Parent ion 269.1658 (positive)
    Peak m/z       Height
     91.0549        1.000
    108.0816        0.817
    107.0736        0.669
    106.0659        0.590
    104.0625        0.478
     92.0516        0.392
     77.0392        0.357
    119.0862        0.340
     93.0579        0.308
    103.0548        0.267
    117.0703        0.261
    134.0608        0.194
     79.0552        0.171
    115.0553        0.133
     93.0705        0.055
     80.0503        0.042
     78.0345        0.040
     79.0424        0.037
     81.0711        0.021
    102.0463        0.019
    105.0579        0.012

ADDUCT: [M+H]+
FORMULA: C17H20N2O
FRAGMENTS: 119.0862 C9H11+, 108.0816 C7H10N+, 107.0736 C7H9N+, 106.0659 C7H8N+, 104.0625 C8H8+, 92.0516 C6H6N+, 91.0549 C7H7+, 77.0392 C6H5+
DIAGNOSTIC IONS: 91.0549 = benzyl/tropylium, 77.0392 = phenyl
SMILES: CCc1ccc(CNC(=O)Cc2ccncc2C)cc1
NAME: N-[(4-ethylphenyl)methyl]-2-(3-methylpyridin-4-yl)acetamide
INSTRUMENT: Bruker timsTOF Pro 2
COLLISION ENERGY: 60 eV
CCS: 175.5
